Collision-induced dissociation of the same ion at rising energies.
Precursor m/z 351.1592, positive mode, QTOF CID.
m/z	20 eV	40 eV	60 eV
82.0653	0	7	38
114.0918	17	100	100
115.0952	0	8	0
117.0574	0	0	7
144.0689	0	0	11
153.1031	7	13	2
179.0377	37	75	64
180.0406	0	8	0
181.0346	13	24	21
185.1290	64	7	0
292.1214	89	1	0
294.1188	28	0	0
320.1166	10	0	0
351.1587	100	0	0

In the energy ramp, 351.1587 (C17H24ClN4O2+) starts as the base peak and 114.0918 (C6H12NO+) ends as it.
Which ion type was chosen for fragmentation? [M+H]+
Which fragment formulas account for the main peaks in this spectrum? 292.1214 C15H19ClN3O+, 185.1290 C9H17N2O2+, 179.0377 C9H8ClN2+, 153.1031 C8H13N2O+, 144.0689 C9H8N2+, 114.0918 C6H12NO+, 82.0653 C5H8N+
Top-ranked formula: C17H23ClN4O2
Connectivity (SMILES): n1(C)c(CN2CCCC2(COC)C(=O)NC)nc2ccc(Cl)cc21
Name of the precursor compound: 1-[(6-chloro-1-methyl-1H-1,3-benzodiazol-2-yl)methyl]-2-(methoxymethyl)-N-methylpyrrolidine-2-carboxamide
